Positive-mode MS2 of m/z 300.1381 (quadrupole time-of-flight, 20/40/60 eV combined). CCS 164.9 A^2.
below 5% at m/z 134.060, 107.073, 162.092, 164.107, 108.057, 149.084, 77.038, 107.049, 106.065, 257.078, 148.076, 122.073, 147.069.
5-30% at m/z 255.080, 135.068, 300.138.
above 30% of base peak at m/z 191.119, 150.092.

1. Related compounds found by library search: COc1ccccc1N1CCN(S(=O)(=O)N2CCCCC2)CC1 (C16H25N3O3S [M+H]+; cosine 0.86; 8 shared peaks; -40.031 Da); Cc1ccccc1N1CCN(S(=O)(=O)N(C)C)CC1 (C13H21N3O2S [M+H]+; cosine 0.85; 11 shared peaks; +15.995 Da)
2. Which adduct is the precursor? [M+H]+
3. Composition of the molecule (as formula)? C13H21N3O3S
4. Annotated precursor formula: C13H22N3O3S+
5. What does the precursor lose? C2H7N (dimethylamine or ethylamine) to 255.080
6. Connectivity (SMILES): COc1cccc(N2CCN(S(=O)(=O)N(C)C)CC2)c1
